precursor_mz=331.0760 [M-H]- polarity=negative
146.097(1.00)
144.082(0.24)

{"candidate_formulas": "C10H15F3N2O7 (+0.4 ppm), C16H16N2O4S (+0.6 ppm), C11H14ClF5N4 (+1.7 ppm), C8H15ClF2N6O4 (+6.4 ppm), C14H15F3N2O2S (+8.0 ppm); 87 CHNOPSFCl formulas within 10 ppm", "formula": "C16H16N2O4S", "smiles": "Cc1cc2c(cc1C)N(S(=O)(=O)c1cc(C(=O)O)ccn1)CC2", "instrument": "Bruker timsTOF Pro 2", "collision_energy": "40 eV", "ccs": "174.3"}
